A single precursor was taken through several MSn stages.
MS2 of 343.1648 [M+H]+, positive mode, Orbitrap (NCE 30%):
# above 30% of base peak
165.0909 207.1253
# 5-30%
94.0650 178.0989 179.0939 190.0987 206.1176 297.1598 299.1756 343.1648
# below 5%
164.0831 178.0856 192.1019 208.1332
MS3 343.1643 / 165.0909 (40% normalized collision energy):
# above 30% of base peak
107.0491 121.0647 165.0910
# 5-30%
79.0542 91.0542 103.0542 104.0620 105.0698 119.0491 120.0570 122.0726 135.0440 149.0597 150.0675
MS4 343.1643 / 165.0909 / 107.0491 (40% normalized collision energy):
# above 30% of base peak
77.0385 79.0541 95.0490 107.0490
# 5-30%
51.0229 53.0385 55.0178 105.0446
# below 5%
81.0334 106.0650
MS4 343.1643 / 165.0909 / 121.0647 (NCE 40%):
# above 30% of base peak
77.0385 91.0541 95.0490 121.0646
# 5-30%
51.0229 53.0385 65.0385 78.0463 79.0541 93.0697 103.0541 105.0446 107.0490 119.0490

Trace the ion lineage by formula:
C19H23N2O4+, minus C9H10N2O2 gives C10H13O2+, minus C3H6O gives C7H7O+
C19H23N2O4+, minus C9H10N2O2 gives C10H13O2+, minus C2H4O gives C8H9O+
- what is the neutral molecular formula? C19H22N2O4
- What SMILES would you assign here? COc1cc2c(cc1OC)CCN(C(C(=O)O)c1cccnc1)CC2
